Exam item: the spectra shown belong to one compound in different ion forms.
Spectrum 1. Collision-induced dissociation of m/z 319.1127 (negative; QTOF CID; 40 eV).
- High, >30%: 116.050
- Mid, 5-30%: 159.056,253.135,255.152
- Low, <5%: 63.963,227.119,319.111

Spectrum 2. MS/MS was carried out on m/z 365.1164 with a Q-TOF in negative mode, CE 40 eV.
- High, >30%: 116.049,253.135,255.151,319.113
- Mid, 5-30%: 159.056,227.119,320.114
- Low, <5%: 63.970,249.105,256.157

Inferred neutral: 320.1200 from 319.1127 as [M-H]-, 320.1182 from 365.1164 as [M+HCOO]-
Q: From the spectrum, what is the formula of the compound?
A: C16H20N2O3S
Q: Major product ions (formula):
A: from the [M+HCOO]- precursor, 319.113 C16H19N2O3S-, 255.151 C16H19N2O-, 253.135 C16H17N2O-, 159.056 C9H7N2O-, 116.049 C8H6N-
Q: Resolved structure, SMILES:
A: c1ccc2cc(C(=O)NCCC3CCS(=O)(=O)CC3)[nH]c2c1
Q: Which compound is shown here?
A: N-[2-(1,1-dioxo-1lambda6-thian-4-yl)ethyl]-1H-indole-2-carboxamide
